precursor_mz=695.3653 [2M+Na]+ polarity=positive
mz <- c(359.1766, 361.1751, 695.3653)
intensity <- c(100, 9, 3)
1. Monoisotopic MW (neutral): 336.1871
2. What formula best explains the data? C18H28N2O2S
3. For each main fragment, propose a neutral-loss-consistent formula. 359.1766 C18H28N2NaO2S+
4. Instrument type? Bruker timsTOF Pro 2
5. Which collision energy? 20/40/60 eV combined
6. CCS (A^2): 267.0
